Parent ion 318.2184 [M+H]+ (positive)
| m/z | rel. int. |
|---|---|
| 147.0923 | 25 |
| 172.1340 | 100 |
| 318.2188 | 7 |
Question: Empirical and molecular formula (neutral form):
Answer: C18H27N3O2
Question: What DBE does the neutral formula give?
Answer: 7
Question: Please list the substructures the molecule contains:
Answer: alcohol; tertiary amine; benzene ring; pyrrolidine; imidazole
Question: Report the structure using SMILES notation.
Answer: CCOCC(O)CN1CCCC1c1nc2ccccc2n1CC
Question: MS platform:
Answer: Bruker timsTOF Pro 2
Question: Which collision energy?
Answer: 20 eV
Question: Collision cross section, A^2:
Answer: 175.7
